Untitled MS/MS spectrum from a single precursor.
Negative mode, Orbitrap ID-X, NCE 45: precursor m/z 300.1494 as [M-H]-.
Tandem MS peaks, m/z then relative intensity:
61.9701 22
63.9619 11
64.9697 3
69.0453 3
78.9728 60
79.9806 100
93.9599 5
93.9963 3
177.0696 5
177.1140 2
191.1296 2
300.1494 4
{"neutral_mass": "301.1572", "formula": "C12H23N5O2S", "rdbe": "4", "smiles": "CCn1c(C)nnc1CN1CCCCC1CS(N)(=O)=O"}
